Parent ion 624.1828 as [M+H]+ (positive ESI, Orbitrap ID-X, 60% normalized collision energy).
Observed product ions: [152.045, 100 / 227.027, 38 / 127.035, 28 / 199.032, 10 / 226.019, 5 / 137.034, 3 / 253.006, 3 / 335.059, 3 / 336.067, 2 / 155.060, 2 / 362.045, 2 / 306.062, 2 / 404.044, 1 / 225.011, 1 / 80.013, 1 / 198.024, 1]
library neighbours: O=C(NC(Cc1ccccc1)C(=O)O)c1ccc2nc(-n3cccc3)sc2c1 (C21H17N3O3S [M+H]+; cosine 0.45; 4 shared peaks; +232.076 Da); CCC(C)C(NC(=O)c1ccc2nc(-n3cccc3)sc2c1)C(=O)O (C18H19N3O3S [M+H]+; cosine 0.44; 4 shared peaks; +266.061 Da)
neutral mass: 623.1762
candidate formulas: C29H31Cl2N9OS (+0.9 ppm), C29H27F2N7O5S (-1.2 ppm), C30H38ClNO7S2 (-3.7 ppm); 425 CHNOPSFCl formulas within 5 ppm
formula: C29H27F2N7O5S
rdbe: 19
smiles: O(C)NC(=O)Nc1ccc(-c2sc3c(c2CN(C)C)c(=O)n(-c2ccc(OC)nn2)c(=O)n3Cc2c(F)cccc2F)cc1
name: Relugolix
